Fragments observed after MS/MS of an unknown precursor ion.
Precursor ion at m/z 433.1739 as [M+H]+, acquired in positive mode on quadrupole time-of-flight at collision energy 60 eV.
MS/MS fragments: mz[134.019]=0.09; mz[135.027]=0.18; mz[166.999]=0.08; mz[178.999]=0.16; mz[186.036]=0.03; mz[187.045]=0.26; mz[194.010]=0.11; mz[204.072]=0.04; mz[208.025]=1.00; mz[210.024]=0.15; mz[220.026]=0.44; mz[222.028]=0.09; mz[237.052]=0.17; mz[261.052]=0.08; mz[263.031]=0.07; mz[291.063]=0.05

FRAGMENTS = 291.063 C14H15N2OS2+; 263.031 C12H11N2OS2+; 261.052 C13H13N2S2+; 237.052 C11H13N2S2+; 220.026 C11H10NS2+; 208.025 C10H10NS2+; 194.010 C9H8NS2+; 178.999 C9H7S2+
FORMULA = C21H28N4O2S2
RDBE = 10
GROUPS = amide; urea; thiophene; thiazole
SMILES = Cc1nc(-c2cc3c(s2)CCN(C(=O)CCNC(=O)NC2CCCCC2)C3)cs1
